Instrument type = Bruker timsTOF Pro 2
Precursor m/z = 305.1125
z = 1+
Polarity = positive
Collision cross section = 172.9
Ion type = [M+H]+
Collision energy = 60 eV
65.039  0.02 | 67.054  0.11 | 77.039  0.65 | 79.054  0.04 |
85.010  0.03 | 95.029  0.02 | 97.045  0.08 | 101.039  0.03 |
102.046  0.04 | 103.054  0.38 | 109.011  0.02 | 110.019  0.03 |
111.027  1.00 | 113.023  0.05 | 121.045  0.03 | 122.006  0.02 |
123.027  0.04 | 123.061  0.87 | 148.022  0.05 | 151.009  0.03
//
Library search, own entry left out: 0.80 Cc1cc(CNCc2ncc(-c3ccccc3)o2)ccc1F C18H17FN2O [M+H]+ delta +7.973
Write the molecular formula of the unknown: C16H17FN2OS
Major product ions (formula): 148.022 C8H6NS+, 123.061 C8H8F+, 123.027 C7H7S+, 111.027 C6H7S+, 103.054 C8H7+, 102.046 C8H6+, 97.045 C6H6F+, 77.039 C6H5+
Groups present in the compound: urea; benzene ring; thiophene; aryl fluoride
Which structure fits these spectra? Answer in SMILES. Fc1cc(CNC(=O)N2CCc3sccc3C2)ccc1C
